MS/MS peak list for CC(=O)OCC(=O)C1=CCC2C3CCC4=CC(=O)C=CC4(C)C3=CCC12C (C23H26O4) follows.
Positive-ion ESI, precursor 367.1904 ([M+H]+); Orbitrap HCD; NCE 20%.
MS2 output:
139.075 103 C8H11O2+
147.081 590 C10H11O+
151.075 456 C9H11O2+
171.081 148 C12H11O+
173.096 999 C12H13O+
187.112 128 C13H15O+
289.160 147 C21H21O+
367.191 212 C23H27O4+
